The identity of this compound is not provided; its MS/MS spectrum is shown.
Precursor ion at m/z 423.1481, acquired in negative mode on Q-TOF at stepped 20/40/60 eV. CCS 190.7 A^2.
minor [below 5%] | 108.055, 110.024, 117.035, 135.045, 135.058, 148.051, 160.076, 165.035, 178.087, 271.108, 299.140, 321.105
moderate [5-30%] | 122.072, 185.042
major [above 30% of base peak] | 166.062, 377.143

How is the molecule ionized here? [M+HCOO]-. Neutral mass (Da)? 378.1503. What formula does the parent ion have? C19H21F2N4O5-. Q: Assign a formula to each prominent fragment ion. 377.143 C18H19F2N4O3-; 185.042 C9H7F2O2-; 166.062 C7H8N3O2-; 135.045 C8H7O2-; 122.072 C6H8N3-; 108.055 C5H6N3-. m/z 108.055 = C5H6N3-. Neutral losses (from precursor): CH2O2 (formic acid from the adduct) to 377.143. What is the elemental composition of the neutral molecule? C18H20F2N4O3. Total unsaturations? 10. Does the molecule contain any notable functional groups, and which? amide, benzene ring, morpholine. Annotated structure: O=C(Cn1cc(C2CC2)nn1)N1CCOC(c2cccc(OC(F)F)c2)C1. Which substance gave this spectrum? 2-(4-cyclopropyl-1H-1,2,3-triazol-1-yl)-1-{2-[3-(difluoromethoxy)phenyl]morpholin-4-yl}ethan-1-one.
